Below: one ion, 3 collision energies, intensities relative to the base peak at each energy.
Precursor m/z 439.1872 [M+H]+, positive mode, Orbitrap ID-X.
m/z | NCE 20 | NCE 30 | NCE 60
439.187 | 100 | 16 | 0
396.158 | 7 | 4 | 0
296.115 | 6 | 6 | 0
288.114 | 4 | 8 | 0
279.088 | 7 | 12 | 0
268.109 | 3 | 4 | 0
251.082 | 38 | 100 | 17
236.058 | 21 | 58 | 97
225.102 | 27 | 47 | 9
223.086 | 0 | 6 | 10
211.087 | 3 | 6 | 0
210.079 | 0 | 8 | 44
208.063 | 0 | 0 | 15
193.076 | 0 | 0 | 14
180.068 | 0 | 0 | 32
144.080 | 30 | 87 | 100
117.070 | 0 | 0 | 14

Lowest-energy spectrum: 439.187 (C25H23N6O2+) on top. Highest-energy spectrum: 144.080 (C10H10N+) on top.
{"fragments": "279.088 C15H11N4O2+; 144.080 C10H10N+", "formula": "C25H22N6O2", "smiles": "COc1ccccc1-n1nnc(C(=O)NCCc2c[nH]c3ccccc23)c1-c1ccccn1"}
